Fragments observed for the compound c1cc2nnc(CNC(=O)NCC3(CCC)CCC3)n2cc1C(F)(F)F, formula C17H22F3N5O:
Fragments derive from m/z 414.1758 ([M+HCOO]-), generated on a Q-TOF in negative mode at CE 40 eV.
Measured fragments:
strong (>30%): 186.0284
medium (5-30%): 146.0157 166.0221 181.1344 215.0546
weak (<5%): 126.0092 161.0329 175.0415 195.0480
Ion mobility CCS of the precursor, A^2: 191.9
